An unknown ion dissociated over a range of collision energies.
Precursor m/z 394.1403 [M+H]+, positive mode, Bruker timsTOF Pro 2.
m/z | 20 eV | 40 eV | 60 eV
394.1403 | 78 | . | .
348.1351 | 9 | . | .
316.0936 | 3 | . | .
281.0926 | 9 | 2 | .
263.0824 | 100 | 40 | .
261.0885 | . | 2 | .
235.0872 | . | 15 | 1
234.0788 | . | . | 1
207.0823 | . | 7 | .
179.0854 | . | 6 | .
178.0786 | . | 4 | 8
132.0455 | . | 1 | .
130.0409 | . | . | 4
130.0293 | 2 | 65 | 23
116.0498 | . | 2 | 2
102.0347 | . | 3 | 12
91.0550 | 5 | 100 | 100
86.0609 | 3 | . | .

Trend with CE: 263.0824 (C16H11N2O2+) dominant early, 91.0550 (C7H7+) dominant late.
Assign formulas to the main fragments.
263.0824 C16H11N2O2+, 235.0872 C15H11N2O+, 130.0293 C8H4NO+, 91.0550 C7H7+
What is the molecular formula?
C21H19N3O5
Candidate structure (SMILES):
O=C(O)C1CN(C(=O)c2nn(Cc3ccccc3)c(=O)c3ccccc23)CCO1
